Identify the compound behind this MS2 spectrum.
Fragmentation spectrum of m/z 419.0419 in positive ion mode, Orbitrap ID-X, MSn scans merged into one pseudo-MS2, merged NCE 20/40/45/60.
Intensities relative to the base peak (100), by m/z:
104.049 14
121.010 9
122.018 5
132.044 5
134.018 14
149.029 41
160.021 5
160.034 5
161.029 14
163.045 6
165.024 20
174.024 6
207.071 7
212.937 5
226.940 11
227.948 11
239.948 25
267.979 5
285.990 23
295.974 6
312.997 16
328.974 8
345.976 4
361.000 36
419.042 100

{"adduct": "[M+H]+", "formula": "C19H19BrN2O2S", "name": "3-(4-(4-bromophenyl)-2-[(2-methoxyphenyl)imino]-1,3-thiazol-3(2H)-yl)-1-propanol", "smiles": "COc1ccccc1N=c1scc(-c2ccc(Br)cc2)n1CCCO"}
